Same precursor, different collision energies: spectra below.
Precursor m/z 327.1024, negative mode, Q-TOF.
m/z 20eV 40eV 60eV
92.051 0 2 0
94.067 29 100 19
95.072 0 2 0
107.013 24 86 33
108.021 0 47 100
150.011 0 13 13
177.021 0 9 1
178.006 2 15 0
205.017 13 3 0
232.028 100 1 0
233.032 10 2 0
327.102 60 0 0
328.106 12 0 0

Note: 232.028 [C11H7ClN3O-] is the top peak at low CE, replaced by 108.021 [C4H2N3O-] once the energy is high.
Question: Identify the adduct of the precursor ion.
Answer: [M-H]-
Question: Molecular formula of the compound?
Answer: C17H17ClN4O
Question: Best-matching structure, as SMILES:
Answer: C(#N)C1(C(=O)Nc2cnn(Cc3ccc(Cl)cc3)c2)CC(C)C1
